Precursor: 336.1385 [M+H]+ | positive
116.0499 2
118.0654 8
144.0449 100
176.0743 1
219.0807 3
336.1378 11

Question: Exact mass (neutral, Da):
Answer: 335.1304
Question: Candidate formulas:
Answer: C16H21N3O3S (+2.6 ppm), C9H24ClFN5O3P (+6.8 ppm), C9H22FN3O9 (-8.3 ppm), C13H23Cl2N5O (+9.7 ppm); 59 CHNOPSFCl formulas within 10 ppm
Question: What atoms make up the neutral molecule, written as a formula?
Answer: C16H21N3O3S
Question: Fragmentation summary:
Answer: 144.0449 C9H6NO+, 118.0654 C8H8N+
Question: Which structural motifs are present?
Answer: amide, sulfonamide, benzene ring, indole, piperidine
Question: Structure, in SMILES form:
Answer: CS(=O)(=O)N1CCC(CNC(=O)c2cccc3cc[nH]c23)CC1
Question: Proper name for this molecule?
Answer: N-[(1-methanesulfonylpiperidin-4-yl)methyl]-1H-indole-7-carboxamide
Question: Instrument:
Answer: Bruker timsTOF Pro 2
Question: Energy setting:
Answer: 20 eV
Question: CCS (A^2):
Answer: 176.8
